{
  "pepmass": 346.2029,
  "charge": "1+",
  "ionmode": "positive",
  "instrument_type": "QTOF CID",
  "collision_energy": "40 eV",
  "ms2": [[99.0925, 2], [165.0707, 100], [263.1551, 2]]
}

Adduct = [M+H]+
Candidate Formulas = C21H23N5 (+0.8 ppm), C15H30F3NO2S (+2.0 ppm), C18H29F2NOS (+5.3 ppm), C15H27F4NO3 (+8.5 ppm); 30 CHNOPSFCl formulas within 10 ppm
Formula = C21H23N5
Name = 1-(9H-fluoren-9-yl)-4-[(4-methyl-4H-1,2,4-triazol-3-yl)methyl]piperazine
Smiles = Cn1cnnc1CN1CCN(C2c3ccccc3-c3ccccc32)CC1
